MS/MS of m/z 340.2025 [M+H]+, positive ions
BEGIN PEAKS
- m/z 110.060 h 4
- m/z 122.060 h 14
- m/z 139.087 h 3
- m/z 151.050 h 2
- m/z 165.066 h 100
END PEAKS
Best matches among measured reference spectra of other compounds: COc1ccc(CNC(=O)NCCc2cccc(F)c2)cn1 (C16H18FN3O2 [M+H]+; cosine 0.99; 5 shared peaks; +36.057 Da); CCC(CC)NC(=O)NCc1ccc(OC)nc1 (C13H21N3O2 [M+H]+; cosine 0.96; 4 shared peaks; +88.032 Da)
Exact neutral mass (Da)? 339.1947
Candidate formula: C20H25N3O2
What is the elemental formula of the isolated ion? C20H26N3O2+
Which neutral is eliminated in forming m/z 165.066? C12H17N
Assigned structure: COc1ccc(CNC(=O)NC2CCC(c3ccccc3)CC2)cn1
Instrument: Orbitrap ID-X
Collision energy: 45% (normalized)
